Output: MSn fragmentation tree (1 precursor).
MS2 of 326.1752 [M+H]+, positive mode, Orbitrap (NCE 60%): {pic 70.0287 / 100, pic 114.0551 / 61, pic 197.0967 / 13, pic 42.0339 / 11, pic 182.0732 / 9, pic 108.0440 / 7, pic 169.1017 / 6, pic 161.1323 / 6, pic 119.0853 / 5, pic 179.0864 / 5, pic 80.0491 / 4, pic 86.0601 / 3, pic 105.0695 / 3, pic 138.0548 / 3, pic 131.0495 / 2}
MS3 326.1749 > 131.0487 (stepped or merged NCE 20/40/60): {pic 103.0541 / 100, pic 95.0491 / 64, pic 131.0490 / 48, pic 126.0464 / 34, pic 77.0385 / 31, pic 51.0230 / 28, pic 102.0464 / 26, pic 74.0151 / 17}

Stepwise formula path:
C20H24NO3+ -(C11H17NO2)-> C9H7O+
Elemental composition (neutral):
C20H23NO3
Give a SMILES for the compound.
N1(C(=O)CC(c2ccccc2)c2ccc(C)cc2O)CCOCC1
Which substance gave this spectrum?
5-methyl-2-[3-(4-morpholinyl)-3-oxo-1-phenylpropyl]phenol
